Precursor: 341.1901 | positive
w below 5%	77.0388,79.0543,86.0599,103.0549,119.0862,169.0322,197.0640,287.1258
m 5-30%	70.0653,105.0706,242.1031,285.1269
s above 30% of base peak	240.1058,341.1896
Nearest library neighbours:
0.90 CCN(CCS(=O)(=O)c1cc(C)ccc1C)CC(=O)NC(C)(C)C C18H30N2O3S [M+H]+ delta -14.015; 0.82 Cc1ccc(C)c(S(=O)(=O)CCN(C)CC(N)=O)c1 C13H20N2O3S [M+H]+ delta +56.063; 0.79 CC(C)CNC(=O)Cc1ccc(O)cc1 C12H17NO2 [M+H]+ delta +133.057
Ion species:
[M+H]+
Assigned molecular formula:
C17H28N2O3S
Which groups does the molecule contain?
amide, sulfone, tertiary amine, benzene ring
Molecular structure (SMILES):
Cc1ccc(C)c(S(=O)(=O)CCN(C)CC(=O)NC(C)(C)C)c1
MS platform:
Bruker timsTOF Pro 2
CE:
20/40/60 eV combined
Collision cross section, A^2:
187.3
